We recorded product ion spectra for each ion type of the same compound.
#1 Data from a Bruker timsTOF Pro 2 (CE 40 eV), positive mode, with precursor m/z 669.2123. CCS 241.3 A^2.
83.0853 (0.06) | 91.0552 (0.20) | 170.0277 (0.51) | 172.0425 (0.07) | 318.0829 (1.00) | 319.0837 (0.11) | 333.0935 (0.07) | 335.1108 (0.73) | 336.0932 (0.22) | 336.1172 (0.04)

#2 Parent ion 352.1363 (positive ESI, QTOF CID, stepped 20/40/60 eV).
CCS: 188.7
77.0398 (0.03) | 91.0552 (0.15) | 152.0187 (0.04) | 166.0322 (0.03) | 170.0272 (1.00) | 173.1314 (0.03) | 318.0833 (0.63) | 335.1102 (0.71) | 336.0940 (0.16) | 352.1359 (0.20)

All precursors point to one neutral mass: 334.1025 from 669.2123 as [2M+H]+; 334.1025 from 352.1363 as [M+NH4]+.
formula	C13H22N2O4S2
fragments	from the [M+NH4]+ precursor, 335.1102 C13H23N2O4S2+, 318.0833 C13H20NO4S2+, 170.0272 C7H8NO2S+, 91.0552 C7H7+, 77.0398 C6H5+
smiles	CC(C)(C)CCS(=O)(=O)NCc1cccc(S(N)(=O)=O)c1
name	3-[(3,3-dimethylbutanesulfonamido)methyl]benzene-1-sulfonamide
